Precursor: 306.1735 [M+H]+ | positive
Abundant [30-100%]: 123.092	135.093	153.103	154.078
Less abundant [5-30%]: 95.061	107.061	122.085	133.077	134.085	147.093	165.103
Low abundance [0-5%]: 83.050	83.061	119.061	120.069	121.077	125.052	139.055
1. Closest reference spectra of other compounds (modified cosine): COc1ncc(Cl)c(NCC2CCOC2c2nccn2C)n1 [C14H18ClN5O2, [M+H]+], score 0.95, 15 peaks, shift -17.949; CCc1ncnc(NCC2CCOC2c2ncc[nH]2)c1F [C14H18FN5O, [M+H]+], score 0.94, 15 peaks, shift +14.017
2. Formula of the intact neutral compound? C15H20FN5O
3. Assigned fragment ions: 165.103 C9H13N2O+, 154.078 C7H9FN3+, 153.103 C8H13N2O+
4. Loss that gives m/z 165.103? C6H8FN3
5. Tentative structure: CCc1ncnc(NCC2CCOC2c2nccn2C)c1F
6. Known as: 6-ethyl-5-fluoro-N-{[(2R,3S)-2-(1-methyl-1H-imidazol-2-yl)oxolan-3-yl]methyl}pyrimidin-4-amine
7. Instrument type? Bruker timsTOF Pro 2
8. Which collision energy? 40 eV
9. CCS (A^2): 169.4
